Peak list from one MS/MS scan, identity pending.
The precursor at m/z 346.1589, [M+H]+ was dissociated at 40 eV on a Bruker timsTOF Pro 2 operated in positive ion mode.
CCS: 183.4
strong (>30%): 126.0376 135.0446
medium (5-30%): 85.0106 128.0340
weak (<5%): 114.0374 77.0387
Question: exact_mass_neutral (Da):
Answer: 345.1511
Question: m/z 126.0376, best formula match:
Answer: C6H8NS+
Question: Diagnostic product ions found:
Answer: 135.0446 = methylenedioxybenzyl or methoxybenzoyl
Question: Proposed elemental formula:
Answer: C18H23N3O2S
Question: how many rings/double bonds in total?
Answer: 9
Question: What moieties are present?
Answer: amide, methoxy, tertiary amine, benzene ring, piperazine, thiazole
Question: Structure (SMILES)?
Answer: COc1ccccc1C(=O)N1CCN(Cc2sc(C)nc2C)CC1
